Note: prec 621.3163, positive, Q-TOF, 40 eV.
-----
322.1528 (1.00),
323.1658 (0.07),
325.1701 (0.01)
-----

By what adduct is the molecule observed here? [2M+Na]+. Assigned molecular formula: C17H21N3O2. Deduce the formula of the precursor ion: C34H42N6NaO4+.
